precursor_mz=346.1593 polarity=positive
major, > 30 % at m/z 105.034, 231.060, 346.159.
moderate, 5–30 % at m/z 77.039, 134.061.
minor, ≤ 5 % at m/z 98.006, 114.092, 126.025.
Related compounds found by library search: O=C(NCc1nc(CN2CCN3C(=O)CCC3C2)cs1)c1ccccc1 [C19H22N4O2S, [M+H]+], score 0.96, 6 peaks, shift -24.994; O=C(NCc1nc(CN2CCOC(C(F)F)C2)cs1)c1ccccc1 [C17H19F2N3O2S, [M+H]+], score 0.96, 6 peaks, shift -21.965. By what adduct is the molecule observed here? [M+H]+. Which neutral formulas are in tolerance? C12H29Cl2N5S (-0.1 ppm), C18H23N3O2S (+2.7 ppm), C20H21F2NO2 (-5.8 ppm), C12H23ClF3N5O (-6.7 ppm), C20H24ClNO2 (+7.1 ppm); 59 CHNOPSFCl formulas within 10 ppm. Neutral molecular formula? C18H23N3O2S. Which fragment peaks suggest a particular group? 105.034 = benzoyl; 77.039 = phenyl. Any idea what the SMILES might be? CCC1COCCN1Cc1csc(CNC(=O)c2ccccc2)n1. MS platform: Bruker timsTOF Pro 2. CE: stepped 20/40/60 eV. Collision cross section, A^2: 177.2.
